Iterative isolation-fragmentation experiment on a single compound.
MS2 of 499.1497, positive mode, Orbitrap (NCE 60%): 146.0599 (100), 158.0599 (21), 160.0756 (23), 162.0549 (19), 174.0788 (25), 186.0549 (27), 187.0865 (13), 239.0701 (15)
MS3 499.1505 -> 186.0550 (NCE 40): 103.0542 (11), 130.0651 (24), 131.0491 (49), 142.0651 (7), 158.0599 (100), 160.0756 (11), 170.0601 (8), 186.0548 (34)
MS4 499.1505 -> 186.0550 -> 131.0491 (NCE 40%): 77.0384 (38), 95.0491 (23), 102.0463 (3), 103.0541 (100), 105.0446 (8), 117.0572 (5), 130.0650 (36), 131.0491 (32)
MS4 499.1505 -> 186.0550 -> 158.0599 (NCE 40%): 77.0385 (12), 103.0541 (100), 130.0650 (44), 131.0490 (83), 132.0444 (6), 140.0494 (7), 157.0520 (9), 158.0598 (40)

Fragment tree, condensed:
C28H23N2O7+ -(C17H15NO5)-> C11H8NO2+ -(C2HNO)-> C9H7O+
C28H23N2O7+ -(C17H15NO5)-> C11H8NO2+ -(CO)-> C10H8NO+
{"adduct": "[M+H]+", "formula": "C28H22N2O7", "name": "EiM07-29406", "smiles": "O=C(COc1ccc2c(-c3ccccc3)cc(=O)oc2c1)NC(Cc1c[nH]c2ccc(O)cc12)C(=O)O"}
